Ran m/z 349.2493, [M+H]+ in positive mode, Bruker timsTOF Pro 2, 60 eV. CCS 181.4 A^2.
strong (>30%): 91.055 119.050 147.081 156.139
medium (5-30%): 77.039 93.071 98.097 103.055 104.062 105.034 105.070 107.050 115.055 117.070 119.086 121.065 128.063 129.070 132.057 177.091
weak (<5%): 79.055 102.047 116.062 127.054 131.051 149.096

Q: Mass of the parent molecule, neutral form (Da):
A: 348.2413
Q: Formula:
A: C20H32N2O3
Q: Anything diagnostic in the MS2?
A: 91.055 = benzyl/tropylium, 77.039 = phenyl
Q: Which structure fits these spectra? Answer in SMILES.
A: c1(OC)cc2c(cc1CNCC1CCN(CC(C)O)CC1)OC(C)C2
